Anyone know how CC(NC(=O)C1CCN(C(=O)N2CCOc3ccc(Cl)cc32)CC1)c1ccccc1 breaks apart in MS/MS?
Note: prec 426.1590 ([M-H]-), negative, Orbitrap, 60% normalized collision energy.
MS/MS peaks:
168.0208:100 41.9979:14[CNO-] 89.0235:9 151.9900:7
